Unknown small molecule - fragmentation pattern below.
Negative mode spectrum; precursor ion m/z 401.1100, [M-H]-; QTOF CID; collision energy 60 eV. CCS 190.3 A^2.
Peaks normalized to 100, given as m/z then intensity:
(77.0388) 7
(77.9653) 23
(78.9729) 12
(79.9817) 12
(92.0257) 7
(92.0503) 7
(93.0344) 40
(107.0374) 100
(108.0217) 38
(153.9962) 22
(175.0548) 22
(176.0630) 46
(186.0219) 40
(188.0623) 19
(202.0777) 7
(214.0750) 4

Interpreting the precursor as [M-H]- gives M = 401.1100 + 1.0073, i.e. 402.1173 Da.
Accurate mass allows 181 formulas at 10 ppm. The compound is C19H19FN4O3S (+2.7 ppm, 12 rings plus double bonds).
With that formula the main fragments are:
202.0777 C11H9FN3-, loss of C8H9NO3S
188.0623 C10H7FN3-, loss of C9H11NO3S
186.0219 C7H8NO3S-, loss of C12H10FN3
176.0630 C9H7FN3-, loss of C10H11NO3S
153.9962 C6H4NO2S-, loss of C13H14FN3O
93.0344 C6H5O-, loss of C13H13FN4O2S
79.9817 H2NO2S-, loss of C19H16FN3O
78.9729 HNO2S-, loss of C19H17FN3O
77.9653 NO2S-, loss of C19H18FN3O
Which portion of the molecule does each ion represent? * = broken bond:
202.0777 *CCc1nnc(-c2ccc(F)cc2)n1C*
186.0219 *NS(=O)(=O)c1ccccc1OC
153.9962 *NS(=O)(=O)c1ccccc1*
93.0344 *Oc1ccccc1*
Final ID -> COc1ccccc1S(=O)(=O)NC1CCc2nnc(-c3ccc(F)cc3)n2C1 | C19H19FN4O3S
A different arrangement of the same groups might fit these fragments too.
